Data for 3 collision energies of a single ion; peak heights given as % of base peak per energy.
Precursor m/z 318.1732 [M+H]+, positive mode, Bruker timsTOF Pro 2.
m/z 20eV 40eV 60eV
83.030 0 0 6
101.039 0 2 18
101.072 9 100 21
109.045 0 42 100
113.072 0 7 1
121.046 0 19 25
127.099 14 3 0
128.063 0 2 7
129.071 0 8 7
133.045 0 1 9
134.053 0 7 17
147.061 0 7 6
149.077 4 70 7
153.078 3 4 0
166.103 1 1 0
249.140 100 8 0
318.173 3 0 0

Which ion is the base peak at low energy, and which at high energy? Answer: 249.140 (C14H18FN2O+) and 109.045 (C7H6F+), respectively.
Write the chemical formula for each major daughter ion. 249.140 C14H18FN2O+; 149.077 C10H10F+; 134.053 C9H7F+; 127.099 C5H11N4+; 121.046 C8H6F+; 109.045 C7H6F+; 101.072 C4H9N2O+
Proposed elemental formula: C16H20FN5O
Which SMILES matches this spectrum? CC(Cn1cncn1)NC(=O)NCC1(c2cccc(F)c2)CC1
